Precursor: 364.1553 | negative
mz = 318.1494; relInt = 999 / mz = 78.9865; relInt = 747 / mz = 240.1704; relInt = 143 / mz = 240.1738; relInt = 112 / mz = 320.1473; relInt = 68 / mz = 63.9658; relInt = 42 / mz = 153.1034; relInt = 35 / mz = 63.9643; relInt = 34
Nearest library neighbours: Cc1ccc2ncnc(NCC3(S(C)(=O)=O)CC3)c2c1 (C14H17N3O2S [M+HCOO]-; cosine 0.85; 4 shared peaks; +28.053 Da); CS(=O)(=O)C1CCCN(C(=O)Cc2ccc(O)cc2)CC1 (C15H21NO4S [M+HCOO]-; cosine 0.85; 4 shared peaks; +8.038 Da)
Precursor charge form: [M+HCOO]-
Which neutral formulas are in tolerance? C13H25N3O4S (+1.6 ppm), C16H24F3NS (-3.3 ppm), C11H24F3N3O2S (+9.3 ppm); 30 CHNOPSFCl formulas within 10 ppm
Which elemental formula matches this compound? C13H25N3O4S
Assign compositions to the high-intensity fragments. 318.1494 C13H24N3O4S-, 240.1704 C12H22N3O2-, 78.9865 CH3O2S-
Does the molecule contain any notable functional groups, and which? amide, alcohol, tertiary amine, sulfonamide, pyrrolidine
Propose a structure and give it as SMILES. CN(CC(=O)NC1CCCC1N1CCC(O)C1)S(C)(=O)=O
MS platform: Bruker timsTOF Pro 2
Which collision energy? stepped 20/40/60 eV
Collision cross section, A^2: 182.2
